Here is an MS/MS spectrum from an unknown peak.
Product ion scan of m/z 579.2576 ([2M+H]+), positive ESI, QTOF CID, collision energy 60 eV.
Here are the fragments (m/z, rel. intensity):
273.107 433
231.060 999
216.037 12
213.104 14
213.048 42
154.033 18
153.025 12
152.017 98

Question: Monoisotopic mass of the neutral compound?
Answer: 289.1249
Question: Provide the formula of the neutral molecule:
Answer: C15H19N3OS
Question: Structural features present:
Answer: amide; primary amine; benzene ring; thiazole
Question: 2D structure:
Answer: Cc1cc(CN)cc(NC(=O)c2ncsc2C(C)C)c1
Question: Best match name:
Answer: N-[3-(aminomethyl)-5-methylphenyl]-5-(propan-2-yl)-1,3-thiazole-4-carboxamide
